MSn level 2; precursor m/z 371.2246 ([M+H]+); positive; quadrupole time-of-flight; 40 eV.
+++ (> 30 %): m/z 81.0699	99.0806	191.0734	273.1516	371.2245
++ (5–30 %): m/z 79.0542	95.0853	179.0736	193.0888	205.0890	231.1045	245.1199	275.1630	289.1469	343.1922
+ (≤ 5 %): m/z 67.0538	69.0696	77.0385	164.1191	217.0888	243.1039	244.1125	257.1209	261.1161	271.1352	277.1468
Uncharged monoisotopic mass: 370.2169. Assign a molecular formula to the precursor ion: C21H28FN4O+. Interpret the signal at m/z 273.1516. C15H18FN4+. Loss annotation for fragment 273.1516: C6H10O. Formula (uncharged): C21H27FN4O. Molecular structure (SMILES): N1(c2nnc(-c3ccccc3F)n2CC2CCCCO2)CCCC2(CC2)C1.
